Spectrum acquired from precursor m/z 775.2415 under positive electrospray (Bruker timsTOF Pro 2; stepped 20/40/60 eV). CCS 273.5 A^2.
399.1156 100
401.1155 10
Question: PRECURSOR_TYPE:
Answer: [2M+Na]+
Question: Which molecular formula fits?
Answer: C19H21FN2O3S
